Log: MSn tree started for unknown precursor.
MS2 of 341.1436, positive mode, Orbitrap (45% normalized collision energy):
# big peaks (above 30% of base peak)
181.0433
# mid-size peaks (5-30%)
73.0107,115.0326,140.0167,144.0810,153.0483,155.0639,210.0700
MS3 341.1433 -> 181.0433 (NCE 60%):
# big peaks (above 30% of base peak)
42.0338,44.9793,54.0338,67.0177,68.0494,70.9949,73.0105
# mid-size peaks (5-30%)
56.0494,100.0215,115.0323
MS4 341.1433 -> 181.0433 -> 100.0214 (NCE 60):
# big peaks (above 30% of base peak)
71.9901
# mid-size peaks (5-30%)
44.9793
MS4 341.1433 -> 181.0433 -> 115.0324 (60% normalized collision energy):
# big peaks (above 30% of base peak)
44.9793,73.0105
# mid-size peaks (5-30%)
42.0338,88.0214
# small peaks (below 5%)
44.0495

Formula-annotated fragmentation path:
C18H21N4OS+ -(C10H12N2)-> C8H9N2OS+ -(C4H3NO)-> C4H6NS+
C18H21N4OS+ -(C10H12N2)-> C8H9N2OS+ -(C4H2O)-> C4H7N2S+
1. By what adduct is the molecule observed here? [M+H]+
2. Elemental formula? C18H20N4OS
3. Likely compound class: Indoles
4. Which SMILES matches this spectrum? Cc1nc(NC2CC2)sc1C(=O)NCCc1c[nH]c2ccccc12
5. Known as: 2-(cyclopropylamino)-N-[2-(1H-indol-3-yl)ethyl]-4-methyl-1,3-thiazole-5-carboxamide
